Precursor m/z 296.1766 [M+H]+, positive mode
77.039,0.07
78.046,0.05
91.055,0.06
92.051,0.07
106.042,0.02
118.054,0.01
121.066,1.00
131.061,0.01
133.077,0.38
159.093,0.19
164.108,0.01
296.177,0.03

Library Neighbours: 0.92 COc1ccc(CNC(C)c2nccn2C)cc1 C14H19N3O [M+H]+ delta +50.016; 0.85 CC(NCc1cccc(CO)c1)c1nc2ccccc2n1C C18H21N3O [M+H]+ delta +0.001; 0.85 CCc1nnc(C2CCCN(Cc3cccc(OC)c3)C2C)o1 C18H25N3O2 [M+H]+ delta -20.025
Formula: C18H21N3O
Fragments: 159.093 C10H11N2+; 133.077 C8H9N2+; 121.066 C8H9O+; 92.051 C6H6N+; 77.039 C6H5+
Name: [(4-methoxyphenyl)methyl][1-(1-methyl-1H-1,3-benzodiazol-2-yl)ethyl]amine
Smiles: COc1ccc(CNC(C)c2nc3ccccc3n2C)cc1
Instrument: Bruker timsTOF Pro 2
Collision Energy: 20/40/60 eV combined
Ccs: 162.7
